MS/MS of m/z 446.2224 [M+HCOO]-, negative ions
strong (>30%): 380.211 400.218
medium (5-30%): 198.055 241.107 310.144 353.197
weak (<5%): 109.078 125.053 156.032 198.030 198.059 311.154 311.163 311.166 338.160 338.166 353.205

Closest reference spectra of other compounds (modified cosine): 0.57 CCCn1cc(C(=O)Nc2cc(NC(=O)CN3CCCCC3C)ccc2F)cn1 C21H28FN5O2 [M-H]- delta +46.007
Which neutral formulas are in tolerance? C23H32ClN3O (+2.0 ppm), C21H28FN5O2 (+3.7 ppm), C11H32N9O5P (-5.5 ppm), C16H28F5N5O (+7.0 ppm); 60 CHNOPSFCl formulas within 10 ppm
Which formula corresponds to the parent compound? C21H28FN5O2
Fragment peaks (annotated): 400.218 C21H27FN5O2-, 353.197 C20H25N4O2-, 125.053 C6H6FN2-
Annotation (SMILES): CC1CCCCN1CC(=O)Nc1ccc(F)c(NC(=O)c2cnn(C(C)C)c2)c1
Instrument: Bruker timsTOF Pro 2
Energy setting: stepped 20/40/60 eV
CCS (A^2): 212.5
